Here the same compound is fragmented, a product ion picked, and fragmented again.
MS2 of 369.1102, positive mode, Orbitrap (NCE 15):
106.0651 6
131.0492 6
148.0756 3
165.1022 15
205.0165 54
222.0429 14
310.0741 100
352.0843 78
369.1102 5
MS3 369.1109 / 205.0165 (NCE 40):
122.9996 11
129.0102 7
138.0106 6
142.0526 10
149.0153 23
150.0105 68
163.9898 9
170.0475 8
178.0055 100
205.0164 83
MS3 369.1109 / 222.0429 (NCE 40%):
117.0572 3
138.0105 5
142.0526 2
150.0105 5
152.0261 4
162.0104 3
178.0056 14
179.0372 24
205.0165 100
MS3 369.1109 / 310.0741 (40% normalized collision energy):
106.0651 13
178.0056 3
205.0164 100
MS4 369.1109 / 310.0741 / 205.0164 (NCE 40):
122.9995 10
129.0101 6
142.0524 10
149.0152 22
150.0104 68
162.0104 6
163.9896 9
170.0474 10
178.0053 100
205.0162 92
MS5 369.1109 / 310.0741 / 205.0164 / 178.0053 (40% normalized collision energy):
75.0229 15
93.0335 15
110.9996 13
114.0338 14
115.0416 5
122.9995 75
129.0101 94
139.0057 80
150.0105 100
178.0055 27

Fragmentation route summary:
C19H18ClN4O2+, minus C9H12N2O gives C10H6ClN2O+
C19H18ClN4O2+, minus C9H9NO gives C10H9ClN3O+
C19H18ClN4O2+, minus C2H5NO gives C17H13ClN3O+, minus C7H7N gives C10H6ClN2O+, minus CHN gives C9H5ClNO+
Which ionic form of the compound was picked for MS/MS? [M+H]+
Which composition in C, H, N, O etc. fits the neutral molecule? C19H17ClN4O2
Identify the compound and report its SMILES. NC(=O)CC(NC(=O)c1cn[nH]c1-c1ccccc1Cl)c1ccccc1
